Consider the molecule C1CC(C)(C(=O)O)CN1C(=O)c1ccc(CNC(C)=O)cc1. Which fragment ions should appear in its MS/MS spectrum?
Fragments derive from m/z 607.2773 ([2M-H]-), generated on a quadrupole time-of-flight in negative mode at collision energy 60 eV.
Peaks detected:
148.077	27	C9H10NO-
191.082	21	C10H11N2O2-
203.082	4	C11H11N2O2-
259.145	100	C15H19N2O2-
303.134	22	C16H19N2O4-
CCS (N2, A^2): 237.2
